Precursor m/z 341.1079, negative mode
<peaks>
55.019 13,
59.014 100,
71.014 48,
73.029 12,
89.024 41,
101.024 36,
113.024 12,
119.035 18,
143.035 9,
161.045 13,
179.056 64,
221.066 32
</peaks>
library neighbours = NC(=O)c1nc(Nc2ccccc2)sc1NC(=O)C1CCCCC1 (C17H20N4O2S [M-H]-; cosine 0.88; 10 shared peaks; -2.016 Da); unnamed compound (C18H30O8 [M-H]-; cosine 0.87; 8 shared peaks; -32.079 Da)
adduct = [M-H]-
candidate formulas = C9H20ClFN8OS (-0.5 ppm), C9H19F5N4O2S (+0.8 ppm), C11H24Cl2N6S (-2.5 ppm), C12H22O11 (-3.0 ppm), C10H21ClFN6O2P (+4.6 ppm); 38 CHNOPSFCl formulas within 5 ppm
formula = C12H22O11
neutral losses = C6H10O5 (an anhydrohexose) to 179.056
groups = alcohol, glycoside
smiles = O1C(CO)C(O)C(O)C(O)C1OCC1OC(O)(CO)C(O)C1O
instrument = Orbitrap ID-X, MSn scans merged into one pseudo-MS2
collision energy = NCE 15/20/40/60 merged
